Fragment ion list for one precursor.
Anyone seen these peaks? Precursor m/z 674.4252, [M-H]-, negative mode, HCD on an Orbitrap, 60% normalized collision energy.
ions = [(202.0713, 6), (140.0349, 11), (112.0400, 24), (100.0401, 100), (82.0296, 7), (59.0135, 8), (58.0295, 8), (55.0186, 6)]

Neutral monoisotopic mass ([M-H]-): 674.4252 + 1.0073 = 675.4325 Da
Elemental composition C38H61NO9 (-3.2 ppm, RDBE 9), picked from 142 formulas within 5 ppm.
Fragment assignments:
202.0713 C8H12NO5-, loss of C30H48O4
140.0349 C6H6NO3-, loss of C32H54O6
112.0400 C5H6NO2-, loss of C33H54O7
100.0401 C4H6NO2-, loss of C34H54O7
82.0296 C4H4NO-, loss of C34H56O8
59.0135 C2H3O2-, loss of C36H57NO7; acetate or sugar cross-ring ion
58.0295 C2H4NO-, loss of C36H56O8
55.0186 C3H3O-, loss of C35H57NO8
Rough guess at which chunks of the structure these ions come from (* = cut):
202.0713 *C1OC(CO)C(O)C(O)C1NC(C)=O
100.0401 *C(O)C(*)NC(C)=O
58.0295 *NC(C)=O
What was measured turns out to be CC(=O)NC1C(OC2CCC3(C)C(CCC4(C)C3CC=C3C5CC(C)(C)CCC5(C(=O)O)C(O)CC34C)C2(C)C)OC(CO)C(O)C1O, i.e. C38H61NO9.
Isomers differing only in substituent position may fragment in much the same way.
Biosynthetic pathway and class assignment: Terpenoids / Triterpenoids
